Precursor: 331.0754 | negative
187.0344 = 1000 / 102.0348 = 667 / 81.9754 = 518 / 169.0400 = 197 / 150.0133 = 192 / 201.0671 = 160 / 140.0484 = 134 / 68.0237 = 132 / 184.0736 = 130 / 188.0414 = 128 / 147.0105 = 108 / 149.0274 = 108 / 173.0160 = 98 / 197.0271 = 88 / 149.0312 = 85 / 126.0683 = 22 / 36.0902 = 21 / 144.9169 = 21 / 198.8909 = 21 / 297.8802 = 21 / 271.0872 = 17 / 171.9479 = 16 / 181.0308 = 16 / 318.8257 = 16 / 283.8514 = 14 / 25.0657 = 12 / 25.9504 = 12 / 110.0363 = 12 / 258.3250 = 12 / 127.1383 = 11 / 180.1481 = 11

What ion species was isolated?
[M-H]-
Formula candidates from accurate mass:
C16H16N2O4S (-1.2 ppm), C9H10F6N6O (+2.0 ppm), C12H26ClO2PS2 (+8.0 ppm); 87 CHNOPSFCl formulas within 10 ppm
Empirical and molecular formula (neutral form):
C16H16N2O4S
What's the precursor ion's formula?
C16H15N2O4S-
Exercise: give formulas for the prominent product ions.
187.0344 C10H7N2S-; 102.0348 C7H4N-; 81.9754 C3NS-
What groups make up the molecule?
carboxylic acid; amide; benzene ring; thiazole
2D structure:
C(NC(=O)C1CCCO1)c1cccc(-c2nc(C(=O)O)cs2)c1
MS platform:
Bruker timsTOF Pro 2
Collision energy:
60 eV
CCS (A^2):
185.8
